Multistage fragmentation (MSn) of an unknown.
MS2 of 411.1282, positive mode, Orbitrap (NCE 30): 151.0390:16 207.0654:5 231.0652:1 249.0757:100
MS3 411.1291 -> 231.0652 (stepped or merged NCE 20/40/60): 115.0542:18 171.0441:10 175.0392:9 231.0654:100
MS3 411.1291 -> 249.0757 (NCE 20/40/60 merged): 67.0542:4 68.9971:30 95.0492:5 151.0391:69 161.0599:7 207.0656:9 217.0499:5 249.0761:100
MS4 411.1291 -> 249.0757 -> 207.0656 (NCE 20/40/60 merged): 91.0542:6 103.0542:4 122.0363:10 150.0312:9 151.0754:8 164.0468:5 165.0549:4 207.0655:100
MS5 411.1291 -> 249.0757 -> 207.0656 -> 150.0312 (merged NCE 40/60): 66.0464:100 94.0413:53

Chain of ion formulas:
C19H23O10+ -(C6H12O6)-> C13H11O4+
C19H23O10+ -(C6H10O5)-> C13H13O5+ -(C2H2O)-> C11H11O4+ -(C3H5O)-> C8H6O3+
{"adduct": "[M+H]+", "formula": "C19H22O10", "class": "Organooxygen compounds / Carbohydrates and carbohydrate conjugates", "np_class": "Polyketides; Cyclic polyketides; 2-pyrone derivatives", "name": "Aloenin", "smiles": "COc1cc(-c2c(C)cc(O)cc2OC2OC(CO)C(O)C(O)C2O)oc(=O)c1", "main_genus": "Aloe"}
